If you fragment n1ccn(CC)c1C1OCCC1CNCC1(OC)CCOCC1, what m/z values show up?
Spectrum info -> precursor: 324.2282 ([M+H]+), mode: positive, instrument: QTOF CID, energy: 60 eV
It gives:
- 121.077 100
- 137.107 50
- 149.108 47
- 167.118 46
- 82.065 42
- 109.076 34
- 136.100 30
- 96.081 27
- 135.092 25
- 81.045 24
- 179.118 24
- 133.076 24
- 82.053 23
- 119.061 20
- 107.060 18
- 108.068 16
- 148.100 16
- 147.092 15
- 97.077 14
- 106.053 13
Ion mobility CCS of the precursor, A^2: 177.8
